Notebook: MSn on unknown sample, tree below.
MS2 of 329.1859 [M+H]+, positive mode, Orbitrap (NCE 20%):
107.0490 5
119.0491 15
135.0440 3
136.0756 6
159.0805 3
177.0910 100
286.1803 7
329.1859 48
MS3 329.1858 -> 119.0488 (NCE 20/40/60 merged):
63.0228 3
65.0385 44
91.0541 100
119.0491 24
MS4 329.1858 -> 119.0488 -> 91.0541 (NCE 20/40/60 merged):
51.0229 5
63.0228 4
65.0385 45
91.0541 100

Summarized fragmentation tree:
C19H25N2O3+ -(C11H18N2O2)-> C8H7O+ -(CO)-> C7H7+
1. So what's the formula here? C19H24N2O3
2. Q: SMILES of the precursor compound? CCCCOc1ccccc1C(=O)Nc1onc2c1CC(C)CC2
